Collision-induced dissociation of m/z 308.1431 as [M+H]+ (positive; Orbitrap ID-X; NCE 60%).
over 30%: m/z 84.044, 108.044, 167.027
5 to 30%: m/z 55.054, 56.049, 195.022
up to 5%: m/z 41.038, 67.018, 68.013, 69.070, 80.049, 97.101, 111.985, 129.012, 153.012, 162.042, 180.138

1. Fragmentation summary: 195.022 C8H7N2O2S+; 167.027 C7H7N2OS+; 108.044 C6H6NO+; 84.044 C4H6NO+; 55.054 C4H7+
2. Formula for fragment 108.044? C6H6NO+
3. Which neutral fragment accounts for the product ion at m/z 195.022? C7H15N
4. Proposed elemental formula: C15H21N3O2S
5. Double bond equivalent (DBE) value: 7
6. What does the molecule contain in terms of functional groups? amide, thioether, pyrimidine
7. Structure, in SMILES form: O=C(CC1CSc2nccc(=O)n21)NC1CCCCCC1
